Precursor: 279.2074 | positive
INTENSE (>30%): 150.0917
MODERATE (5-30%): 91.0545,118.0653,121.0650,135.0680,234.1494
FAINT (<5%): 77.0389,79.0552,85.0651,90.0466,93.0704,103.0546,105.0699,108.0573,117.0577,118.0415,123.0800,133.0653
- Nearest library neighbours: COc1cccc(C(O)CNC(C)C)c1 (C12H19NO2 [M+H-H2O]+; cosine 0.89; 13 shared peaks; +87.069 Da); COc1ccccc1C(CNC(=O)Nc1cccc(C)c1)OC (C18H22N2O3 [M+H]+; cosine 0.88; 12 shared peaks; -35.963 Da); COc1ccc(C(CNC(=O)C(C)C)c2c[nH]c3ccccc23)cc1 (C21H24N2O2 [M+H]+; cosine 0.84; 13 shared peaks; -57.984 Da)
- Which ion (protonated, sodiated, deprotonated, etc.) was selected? [M+H]+
- Monoisotopic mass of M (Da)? 278.1994
- Candidate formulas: C9H26N8S (0.0 ppm), C16H26N2O2 (+2.5 ppm), C11H27ClN6 (+5.6 ppm); 8 CHNOPSFCl formulas within 10 ppm
- Molecular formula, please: C16H26N2O2
- Top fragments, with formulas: 234.1494 C14H20NO2+, 150.0917 C9H12NO+, 121.0650 C8H9O+, 118.0653 C8H8N+, 91.0545 C7H7+
- Anything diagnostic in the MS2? 91.0545 = benzyl/tropylium, 77.0389 = phenyl
- Annotation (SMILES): CCCCC(=O)NCC(c1ccccc1OC)N(C)C
- Instrument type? Bruker timsTOF Pro 2
- Collision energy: stepped 20/40/60 eV
- Collision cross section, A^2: 169.6
